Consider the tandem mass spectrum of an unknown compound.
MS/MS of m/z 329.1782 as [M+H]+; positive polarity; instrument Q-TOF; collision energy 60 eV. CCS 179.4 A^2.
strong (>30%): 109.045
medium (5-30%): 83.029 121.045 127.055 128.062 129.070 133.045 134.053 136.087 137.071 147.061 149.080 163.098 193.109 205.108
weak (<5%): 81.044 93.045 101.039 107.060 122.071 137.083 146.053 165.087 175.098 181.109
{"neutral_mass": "328.1699", "precursor_ion": "C18H22FN4O+", "fragments": "193.109 C9H13N4O+, 163.098 C8H11N4+, 136.087 C7H10N3+, 134.053 C9H7F+, 109.045 C7H6F+", "diagnostic_ions": "109.045 = fluorobenzyl", "formula": "C18H21FN4O", "rdbe": "10", "groups": "aniline nitrogen, benzene ring, morpholine, pyrrolidine, pyrimidine, aryl fluoride", "smiles": "C1(c2cccc(F)c2)CCCN1c1cc(N2CCOCC2)ncn1"}
